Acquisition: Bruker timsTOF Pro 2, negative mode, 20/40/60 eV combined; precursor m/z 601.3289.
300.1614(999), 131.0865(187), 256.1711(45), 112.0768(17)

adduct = [2M-H]-
formula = C18H23NO3
fragments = 300.1614 C18H22NO3-; 256.1711 C17H22NO-; 131.0865 C10H11-
smiles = O=C(O)C1CC(c2ccccc2)CN(C(=O)C2CCCC2)C1
